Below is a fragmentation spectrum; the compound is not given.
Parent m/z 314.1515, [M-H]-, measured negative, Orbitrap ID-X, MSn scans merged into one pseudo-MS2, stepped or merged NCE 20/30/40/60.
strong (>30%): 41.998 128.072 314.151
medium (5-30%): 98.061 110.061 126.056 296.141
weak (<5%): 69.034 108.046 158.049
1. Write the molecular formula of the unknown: C17H21N3O3
2. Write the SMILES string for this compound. COc1ccc2ccc(NCC3(C(N)=O)CCOCC3)nc2c1
